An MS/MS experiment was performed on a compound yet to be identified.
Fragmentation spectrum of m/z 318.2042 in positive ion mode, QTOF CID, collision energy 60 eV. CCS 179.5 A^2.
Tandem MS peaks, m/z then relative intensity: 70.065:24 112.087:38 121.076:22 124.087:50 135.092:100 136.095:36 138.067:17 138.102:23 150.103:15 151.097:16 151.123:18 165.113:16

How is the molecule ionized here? [M+H]+
Proposed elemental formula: C15H23N7O
Output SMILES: Cc1cc(NC(=O)CN2CCn3c(nnc3C(C)C)C2)n(C)n1
